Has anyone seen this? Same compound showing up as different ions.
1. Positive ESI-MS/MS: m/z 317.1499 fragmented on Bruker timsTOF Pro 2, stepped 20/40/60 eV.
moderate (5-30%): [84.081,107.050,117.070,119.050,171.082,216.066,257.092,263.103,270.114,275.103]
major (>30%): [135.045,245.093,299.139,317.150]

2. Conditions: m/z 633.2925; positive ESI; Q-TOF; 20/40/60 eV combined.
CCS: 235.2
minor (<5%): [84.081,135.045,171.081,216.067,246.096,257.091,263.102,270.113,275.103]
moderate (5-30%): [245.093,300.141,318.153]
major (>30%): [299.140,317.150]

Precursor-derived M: 316.1426 from 317.1499 as [M+H]+; 316.1426 from 633.2925 as [2M+H]+.
formula: C17H20N2O4
fragments: from the [M+H]+ precursor, 299.139 C17H19N2O3+, 263.103 C13H15N2O4+, 245.093 C13H13N2O3+, 135.045 C8H7O2+, 119.050 C8H7O+
smiles: O=C(O)c1cccc(CNC(=O)C2CC(=O)N(CC3CC3)C2)c1
